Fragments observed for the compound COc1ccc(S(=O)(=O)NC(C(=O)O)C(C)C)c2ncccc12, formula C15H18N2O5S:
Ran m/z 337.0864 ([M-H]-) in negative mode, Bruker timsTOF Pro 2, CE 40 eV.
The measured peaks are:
strong (>30%): 143.0376 158.0611
medium (5-30%): 158.0481 159.0324 222.0230 237.0337
weak (<5%): 115.0437 171.0547 208.0062
